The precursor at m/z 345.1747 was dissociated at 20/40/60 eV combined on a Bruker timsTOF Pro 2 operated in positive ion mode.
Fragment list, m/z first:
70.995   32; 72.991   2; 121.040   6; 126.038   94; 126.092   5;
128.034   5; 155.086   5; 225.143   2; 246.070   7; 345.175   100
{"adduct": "[M+H]+", "formula": "C18H24N4OS", "smiles": "CCc1nc(CNc2ccc(C(=O)N3CCC(C)CC3)cn2)cs1"}
